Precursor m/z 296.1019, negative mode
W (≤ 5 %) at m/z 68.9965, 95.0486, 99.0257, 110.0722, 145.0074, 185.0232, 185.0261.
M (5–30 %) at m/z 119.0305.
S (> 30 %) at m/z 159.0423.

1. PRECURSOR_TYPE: [M-H]-
2. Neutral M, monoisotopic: 297.1089
3. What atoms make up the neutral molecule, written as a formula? C14H14F3N3O
4. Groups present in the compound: amide, benzene ring, pyrazole, trifluoromethyl
5. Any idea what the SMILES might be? Cc1cc(NC(=O)Cc2cccc(C(F)(F)F)c2)n(C)n1
6. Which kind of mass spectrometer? Bruker timsTOF Pro 2
7. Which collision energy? 60 eV
8. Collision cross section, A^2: 169.3
